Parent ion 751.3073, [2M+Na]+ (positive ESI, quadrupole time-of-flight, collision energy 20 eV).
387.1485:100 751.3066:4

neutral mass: 364.1587
formula: C22H21FN2O2
